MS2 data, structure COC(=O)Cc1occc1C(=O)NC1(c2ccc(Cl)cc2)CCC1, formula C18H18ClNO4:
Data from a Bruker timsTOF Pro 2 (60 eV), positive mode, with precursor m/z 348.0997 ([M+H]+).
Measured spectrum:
(102.047 : 49)
(109.029 : 81)
(124.040 : 38)
(125.016 : 68)
(129.070 : 53)
(130.078 : 61)
(137.016 : 100)
(139.040 : 53)
